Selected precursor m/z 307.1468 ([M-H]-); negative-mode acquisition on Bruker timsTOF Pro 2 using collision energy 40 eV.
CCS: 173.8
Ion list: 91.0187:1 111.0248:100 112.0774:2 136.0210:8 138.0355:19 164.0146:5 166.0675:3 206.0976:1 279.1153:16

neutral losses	C2H4 (ethylene) to 279.1153
formula	C16H21FN2O3
smiles	c12cc(F)ccc1OCCC2NC(=O)N1CC(C)OCC1C
